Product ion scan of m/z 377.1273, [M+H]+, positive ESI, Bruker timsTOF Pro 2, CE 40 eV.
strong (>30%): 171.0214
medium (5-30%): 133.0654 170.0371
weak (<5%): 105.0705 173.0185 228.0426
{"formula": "C19H21ClN2O4", "smiles": "COc1cc(CNC2c3ccccc3CC2O)cc(Cl)c1OCC(N)=O"}
